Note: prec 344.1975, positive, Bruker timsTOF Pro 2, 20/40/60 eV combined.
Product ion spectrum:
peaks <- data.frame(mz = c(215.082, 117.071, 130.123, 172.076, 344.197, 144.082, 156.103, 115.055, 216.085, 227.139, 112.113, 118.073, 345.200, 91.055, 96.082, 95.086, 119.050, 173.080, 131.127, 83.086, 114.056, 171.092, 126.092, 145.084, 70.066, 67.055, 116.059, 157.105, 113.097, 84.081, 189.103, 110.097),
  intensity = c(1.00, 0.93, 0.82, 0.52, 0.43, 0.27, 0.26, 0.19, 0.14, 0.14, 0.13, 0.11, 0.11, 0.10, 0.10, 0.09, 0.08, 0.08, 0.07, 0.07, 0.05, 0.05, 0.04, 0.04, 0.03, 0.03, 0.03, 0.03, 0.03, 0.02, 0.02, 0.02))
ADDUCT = [M+H]+
NEUTRAL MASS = 343.1896
PRECURSOR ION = C19H26N3O3+
FRAGMENTS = 215.082 C12H11N2O2+, 172.076 C11H10NO+, 156.103 C8H14NO2+, 144.082 C10H10N+, 130.123 C7H16NO+, 112.113 C7H14N+, 96.082 C6H10N+, 91.055 C7H7+
FORMULA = C19H25N3O3
RDBE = 9
GROUPS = alcohol; urea; benzene ring; piperidine
SMILES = Cc1ccc(-c2nc(CNC(=O)N3CCC(C)(CO)CC3)co2)cc1
